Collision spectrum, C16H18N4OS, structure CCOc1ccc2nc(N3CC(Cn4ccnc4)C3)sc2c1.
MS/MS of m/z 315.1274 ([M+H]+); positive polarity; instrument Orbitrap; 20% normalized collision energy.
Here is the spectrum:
mass|relative abundance|Ion
315.1276|100|C16H19N4OS+
298.1012|50|C16H16N3OS+
270.0695|4|C14H12N3OS+
247.0900|6|C13H15N2OS+
207.0586|4|C10H11N2OS+
195.0585|8|C9H11N2OS+
121.0756|20|C7H9N2+
109.0757|33|C6H9N2+
106.0649|3|C7H8N+
